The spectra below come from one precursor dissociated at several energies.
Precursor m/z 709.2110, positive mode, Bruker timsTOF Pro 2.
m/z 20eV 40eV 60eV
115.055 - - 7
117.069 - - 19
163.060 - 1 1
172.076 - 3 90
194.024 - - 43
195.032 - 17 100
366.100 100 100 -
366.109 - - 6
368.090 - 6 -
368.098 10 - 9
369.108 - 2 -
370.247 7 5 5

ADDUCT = [2M+Na]+
FRAGMENTS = 195.032 C5H8N4NaOS+
FORMULA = C16H17N5O2S
SMILES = Cc1nnc(SC(C)c2ncc(-c3ccccc3)o2)n1CC(N)=O
